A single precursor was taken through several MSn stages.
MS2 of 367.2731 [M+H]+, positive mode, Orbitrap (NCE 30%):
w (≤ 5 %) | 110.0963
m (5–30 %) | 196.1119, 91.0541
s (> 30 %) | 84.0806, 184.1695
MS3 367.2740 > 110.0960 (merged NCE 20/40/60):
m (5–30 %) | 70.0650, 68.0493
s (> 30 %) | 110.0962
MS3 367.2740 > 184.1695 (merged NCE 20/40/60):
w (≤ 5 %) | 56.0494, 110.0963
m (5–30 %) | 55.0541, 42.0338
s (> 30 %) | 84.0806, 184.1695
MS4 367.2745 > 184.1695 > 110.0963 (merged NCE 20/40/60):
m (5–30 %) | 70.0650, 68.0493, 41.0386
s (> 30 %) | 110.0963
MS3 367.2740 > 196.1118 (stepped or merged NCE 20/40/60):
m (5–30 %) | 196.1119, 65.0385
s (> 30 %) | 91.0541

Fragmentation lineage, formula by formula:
C24H35N2O+ -(C17H23NO)-> C7H12N+
C24H35N2O+ -(C13H13N)-> C11H22NO+ -(C4H10O)-> C7H12N+
C24H35N2O+ -(C10H21NO)-> C14H14N+
FORMULA	C24H34N2O
SMILES	CC(C)COCC(CN(Cc1ccccc1)c1ccccc1)N1CCCC1
NAME	bepridil
